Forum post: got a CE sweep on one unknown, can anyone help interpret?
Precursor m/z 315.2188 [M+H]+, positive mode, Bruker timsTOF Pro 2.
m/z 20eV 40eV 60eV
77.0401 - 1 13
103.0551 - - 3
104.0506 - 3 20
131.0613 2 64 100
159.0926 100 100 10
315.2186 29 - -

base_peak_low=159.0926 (C10H11N2+); base_peak_high=131.0613 (C8H7N2+)
{"formula": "C18H26N4O", "smiles": "CCn1nc(CN2CCC(CC(=O)NC)CC2)c2ccccc21", "name": "2-{1-[(1-ethyl-1H-indazol-3-yl)methyl]piperidin-4-yl}-N-methylacetamide"}
